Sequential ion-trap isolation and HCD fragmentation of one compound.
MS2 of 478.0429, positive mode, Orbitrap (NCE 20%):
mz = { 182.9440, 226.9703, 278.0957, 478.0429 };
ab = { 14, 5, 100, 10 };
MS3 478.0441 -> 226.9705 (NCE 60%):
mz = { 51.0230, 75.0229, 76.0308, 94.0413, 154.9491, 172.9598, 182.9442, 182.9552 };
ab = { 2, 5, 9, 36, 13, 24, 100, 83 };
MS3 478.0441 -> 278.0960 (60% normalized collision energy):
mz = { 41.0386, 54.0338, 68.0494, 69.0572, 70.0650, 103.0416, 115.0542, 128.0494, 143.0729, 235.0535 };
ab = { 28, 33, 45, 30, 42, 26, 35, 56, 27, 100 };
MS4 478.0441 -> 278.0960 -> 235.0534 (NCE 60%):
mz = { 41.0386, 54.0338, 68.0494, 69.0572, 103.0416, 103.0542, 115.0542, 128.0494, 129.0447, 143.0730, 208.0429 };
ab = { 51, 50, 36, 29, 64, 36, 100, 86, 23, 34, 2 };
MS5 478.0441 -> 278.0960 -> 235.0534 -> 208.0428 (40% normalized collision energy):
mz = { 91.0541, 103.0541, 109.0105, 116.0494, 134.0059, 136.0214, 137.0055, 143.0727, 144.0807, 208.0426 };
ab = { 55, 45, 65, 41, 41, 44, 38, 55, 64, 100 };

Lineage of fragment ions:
C20H21BrN3O4S+ -(C11H13N3O2S)-> C9H8BrO2+
C20H21BrN3O4S+ -(C7H5BrO2)-> C13H16N3O2S+ -(C2H5N)-> C11H11N2O2S+ -(CHN)-> C10H10NO2S+
adduct	[M+H]+
formula	C20H20BrN3O4S
smiles	O=C(OCCN1CCN(C2=NS(=O)(=O)c3ccccc32)CC1)c1ccccc1Br
